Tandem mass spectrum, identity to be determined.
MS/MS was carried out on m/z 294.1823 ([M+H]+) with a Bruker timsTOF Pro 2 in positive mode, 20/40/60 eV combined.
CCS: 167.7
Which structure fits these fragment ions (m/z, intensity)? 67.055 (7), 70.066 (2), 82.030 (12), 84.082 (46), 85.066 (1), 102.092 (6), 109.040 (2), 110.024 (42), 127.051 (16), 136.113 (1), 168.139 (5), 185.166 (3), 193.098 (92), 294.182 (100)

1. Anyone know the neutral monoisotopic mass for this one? 293.1739
2. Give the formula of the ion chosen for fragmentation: C15H24N3O3+
3. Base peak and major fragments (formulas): 193.098 C10H13N2O2+, 110.024 C5H4NO2+, 84.082 C5H10N+
4. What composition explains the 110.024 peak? C5H4NO2+
5. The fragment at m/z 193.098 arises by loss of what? C5H11NO
6. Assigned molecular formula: C15H23N3O3
7. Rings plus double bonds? 6
8. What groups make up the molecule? amide; methoxy; tertiary amine; pyrrolidine
9. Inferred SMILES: COC1CCN(C2CCCC2NC(=O)Cc2ccon2)C1
